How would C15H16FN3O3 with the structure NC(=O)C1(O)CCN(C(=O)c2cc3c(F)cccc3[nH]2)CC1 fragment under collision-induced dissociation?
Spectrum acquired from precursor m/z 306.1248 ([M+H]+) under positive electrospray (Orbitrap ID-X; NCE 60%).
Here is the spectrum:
Major: m/z 98.0598, 100.0755, 107.0290, 162.0347
Moderate: m/z 42.0338, 71.0490, 82.0649, 83.0489, 110.0598, 128.0704, 134.0398, 145.0970, 152.0504
Minor: m/z 55.0541, 90.0336, 108.0442, 127.0864, 167.0376
